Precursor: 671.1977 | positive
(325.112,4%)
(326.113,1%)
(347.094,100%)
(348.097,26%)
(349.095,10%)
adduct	[2M+Na]+
formula	C17H16N4OS
instrument	Bruker timsTOF Pro 2
collision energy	40 eV
ccs	244.6
